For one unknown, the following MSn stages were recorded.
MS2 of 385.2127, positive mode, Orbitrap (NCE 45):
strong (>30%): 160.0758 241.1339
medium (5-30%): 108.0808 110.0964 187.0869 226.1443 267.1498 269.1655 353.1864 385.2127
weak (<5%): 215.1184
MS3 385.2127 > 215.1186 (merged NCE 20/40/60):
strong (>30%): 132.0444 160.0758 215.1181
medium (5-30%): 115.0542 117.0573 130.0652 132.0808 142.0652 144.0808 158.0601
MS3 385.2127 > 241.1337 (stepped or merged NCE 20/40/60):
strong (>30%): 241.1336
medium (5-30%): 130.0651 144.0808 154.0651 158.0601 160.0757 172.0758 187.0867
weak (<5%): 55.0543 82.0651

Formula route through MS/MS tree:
C22H29N2O4+ -(C9H14O3)-> C13H15N2O+
C22H29N2O4+ -(C7H12O3)-> C15H17N2O+
Adduct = [M+H]+
Formula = C22H28N2O4
Class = Organoheterocyclic compounds / Indolizidines
Smiles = CCC1CN2CCC3(C(=O)Nc4ccccc43)C2CC1C(=COC)C(=O)OC
